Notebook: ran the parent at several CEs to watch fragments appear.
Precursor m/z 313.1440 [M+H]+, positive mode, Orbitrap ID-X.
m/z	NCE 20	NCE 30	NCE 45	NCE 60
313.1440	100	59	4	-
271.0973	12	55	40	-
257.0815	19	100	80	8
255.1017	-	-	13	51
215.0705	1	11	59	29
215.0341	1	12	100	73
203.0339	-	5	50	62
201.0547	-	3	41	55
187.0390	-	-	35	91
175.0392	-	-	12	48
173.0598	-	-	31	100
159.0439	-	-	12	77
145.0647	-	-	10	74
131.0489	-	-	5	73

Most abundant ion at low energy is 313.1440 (C19H21O4+); at high energy it is 173.0598 (C11H9O2+).
{"formula": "C19H20O4", "class": "Pyranocoumarins", "smiles": "C=CC(C)(C)c1c2c(c(O)c3ccc(=O)oc13)C=CC(C)(C)O2", "name": "nor-Dentatin", "reported_from": "Clausena excavata, Citrus trifoliata, Paramignya monophylla, among others"}
